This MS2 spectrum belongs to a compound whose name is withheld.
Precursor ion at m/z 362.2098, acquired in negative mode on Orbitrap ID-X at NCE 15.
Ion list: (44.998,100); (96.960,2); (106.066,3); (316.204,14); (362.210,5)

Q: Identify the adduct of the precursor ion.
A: [M+HCOO]-
Q: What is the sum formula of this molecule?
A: C18H27N3O2
Q: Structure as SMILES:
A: Cc1cccc(NC(=O)NC2CCN(CC3CCOC3)CC2)c1
